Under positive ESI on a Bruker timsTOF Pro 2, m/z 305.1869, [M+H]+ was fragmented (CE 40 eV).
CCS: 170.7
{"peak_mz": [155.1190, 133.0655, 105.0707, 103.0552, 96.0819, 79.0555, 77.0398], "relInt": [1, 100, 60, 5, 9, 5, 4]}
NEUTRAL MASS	304.1787
CANDIDATE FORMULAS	C17H24N2O3 (+3.1 ppm), C15H21FN6 (-5.1 ppm), C17H24F4 (-5.9 ppm); 16 CHNOPSFCl formulas within 10 ppm
FORMULA	C17H24N2O3
SMILES	CNC(=O)CC1(O)CCCN(C(=O)c2cccc(C)c2C)C1
NAME	2-[1-(2,3-dimethylbenzoyl)-3-hydroxypiperidin-3-yl]-N-methylacetamide
